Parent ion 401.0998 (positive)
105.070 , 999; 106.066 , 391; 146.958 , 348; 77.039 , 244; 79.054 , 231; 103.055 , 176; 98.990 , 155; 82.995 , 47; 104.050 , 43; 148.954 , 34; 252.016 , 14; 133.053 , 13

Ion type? [M+H]+. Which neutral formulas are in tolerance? C11H14FN10O4P (+1.0 ppm), C20H20N2O3S2 (+2.5 ppm), C9H24Cl2FN6O4P (-8.1 ppm); 214 CHNOPSFCl formulas within 10 ppm. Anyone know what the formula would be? C20H20N2O3S2. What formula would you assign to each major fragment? 146.958 C4H3O2S2+, 106.066 C7H8N+, 105.070 C8H9+. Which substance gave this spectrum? N-(2-phenylethyl)-2-[4-(thiophene-2-sulfonamido)phenyl]acetamide. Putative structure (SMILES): c1cccc(CCNC(=O)Cc2ccc(NS(=O)(=O)c3cccs3)cc2)c1. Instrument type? Bruker timsTOF Pro 2. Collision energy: 60 eV. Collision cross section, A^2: 196.1.
